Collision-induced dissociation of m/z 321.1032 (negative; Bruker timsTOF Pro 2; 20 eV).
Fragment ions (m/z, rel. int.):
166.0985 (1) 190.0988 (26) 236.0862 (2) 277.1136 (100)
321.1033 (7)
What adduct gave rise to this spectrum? [M-H]-
State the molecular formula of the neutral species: C14H18N4O3S
Structure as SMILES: CC(C)c1cc(C(=O)NCCc2nc(C(=O)O)cs2)nn1C
